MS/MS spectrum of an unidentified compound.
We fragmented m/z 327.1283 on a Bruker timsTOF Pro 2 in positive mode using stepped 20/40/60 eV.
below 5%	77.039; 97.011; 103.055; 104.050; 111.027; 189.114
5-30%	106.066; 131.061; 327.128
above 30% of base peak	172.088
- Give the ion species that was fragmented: [M+H]+
- Molecule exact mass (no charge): 326.1201
- What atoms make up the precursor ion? C17H19N4OS+
- MS2 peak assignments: 189.114 C10H13N4+; 172.088 C10H10N3+; 106.066 C7H8N+; 104.050 C7H6N+; 97.011 C5H5S+; 77.039 C6H5+
- What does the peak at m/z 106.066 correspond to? C7H8N+
- The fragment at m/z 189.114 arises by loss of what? C7H6OS
- What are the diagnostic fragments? 77.039 = phenyl
- Deduce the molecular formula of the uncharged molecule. C17H18N4OS
- How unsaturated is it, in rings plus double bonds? 11
- Notes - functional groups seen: amide; benzene ring; thiophene
- Structural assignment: Cc1nc(C(NC(=O)CCc2ccsc2)c2ccccc2)n[nH]1
